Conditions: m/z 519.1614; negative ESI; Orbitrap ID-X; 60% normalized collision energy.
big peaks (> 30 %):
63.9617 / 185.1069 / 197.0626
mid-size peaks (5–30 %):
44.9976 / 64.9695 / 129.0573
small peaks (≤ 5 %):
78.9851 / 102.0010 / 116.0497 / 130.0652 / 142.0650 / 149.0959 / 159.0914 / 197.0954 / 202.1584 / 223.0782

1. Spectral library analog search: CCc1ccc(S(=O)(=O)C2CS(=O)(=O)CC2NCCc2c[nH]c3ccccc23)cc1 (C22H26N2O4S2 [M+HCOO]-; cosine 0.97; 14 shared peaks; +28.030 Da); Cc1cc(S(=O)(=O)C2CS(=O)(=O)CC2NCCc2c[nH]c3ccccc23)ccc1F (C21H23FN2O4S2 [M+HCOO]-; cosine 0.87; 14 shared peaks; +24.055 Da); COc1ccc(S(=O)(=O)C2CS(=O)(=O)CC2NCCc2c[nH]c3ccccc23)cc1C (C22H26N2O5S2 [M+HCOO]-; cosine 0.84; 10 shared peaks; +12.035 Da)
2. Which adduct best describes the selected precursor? [M+HCOO]-
3. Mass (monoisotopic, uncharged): 474.1647
4. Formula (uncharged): C24H30N2O4S2
5. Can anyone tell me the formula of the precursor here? C25H31N2O6S2-
6. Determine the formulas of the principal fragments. 223.0782 C12H15O2S-, 197.0626 C10H13O2S-, 185.1069 C12H13N2-, 159.0914 C10H11N2-, 129.0573 C9H7N-, 78.9851 CH3O2S-, 64.9695 HO2S-, 63.9617 O2S-
7. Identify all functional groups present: sulfone, secondary amine, benzene ring, indole
8. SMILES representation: CC(C)(C)c1ccc(S(=O)(=O)C2CS(=O)(=O)CC2NCCc2c[nH]c3ccccc23)cc1
